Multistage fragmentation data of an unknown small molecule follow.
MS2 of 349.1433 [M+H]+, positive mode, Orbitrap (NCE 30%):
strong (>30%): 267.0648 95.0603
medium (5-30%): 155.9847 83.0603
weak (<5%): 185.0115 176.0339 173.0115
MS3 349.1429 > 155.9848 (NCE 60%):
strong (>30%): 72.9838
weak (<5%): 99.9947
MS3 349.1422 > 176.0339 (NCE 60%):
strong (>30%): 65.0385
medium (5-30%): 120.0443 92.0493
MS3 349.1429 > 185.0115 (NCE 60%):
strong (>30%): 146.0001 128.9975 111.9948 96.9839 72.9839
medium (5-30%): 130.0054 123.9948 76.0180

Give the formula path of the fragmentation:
C17H22ClN4O2+ -(C11H19N3)-> C6H3ClNO2+
C17H22ClN4O2+ -(C10H16N2)-> C7H6ClN2O2+
- Composition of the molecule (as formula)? C17H21ClN4O2
- Candidate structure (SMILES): Cc1[nH]ncc1CNC(=O)c1cnc(OC2CCCCC2)c(Cl)c1
- Which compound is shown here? 5-chloro-6-(cyclohexyloxy)-N-[(3-methyl-1H-pyrazol-4-yl)methyl]pyridine-3-carboxamide
